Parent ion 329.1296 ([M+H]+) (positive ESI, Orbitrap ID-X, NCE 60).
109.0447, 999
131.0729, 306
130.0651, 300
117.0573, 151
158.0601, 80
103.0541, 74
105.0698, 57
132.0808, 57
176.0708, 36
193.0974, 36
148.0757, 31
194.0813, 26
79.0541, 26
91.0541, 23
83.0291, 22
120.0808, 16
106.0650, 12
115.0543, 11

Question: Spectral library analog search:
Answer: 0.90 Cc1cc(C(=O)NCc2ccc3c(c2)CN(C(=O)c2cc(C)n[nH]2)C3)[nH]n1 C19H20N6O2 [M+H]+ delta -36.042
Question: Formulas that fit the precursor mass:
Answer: C18H17FN2O3 (0.0 ppm), C9H19F2N6O3P (-0.3 ppm), C11H25N2O5PS (+0.4 ppm), C15H21ClF4O (+1.9 ppm), C11H17FN8OS (-2.1 ppm); 30 CHNOPSFCl formulas within 5 ppm
Question: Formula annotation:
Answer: C18H17FN2O3
Question: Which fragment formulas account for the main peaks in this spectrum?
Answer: 158.0601 C10H8NO+, 131.0729 C9H9N+, 130.0651 C9H8N+, 117.0573 C8H7N+, 109.0447 C7H6F+
Question: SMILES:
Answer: O=C(Cc1ccc(F)cc1)NCc1ccc(C(=O)O)c(C2CC2)n1
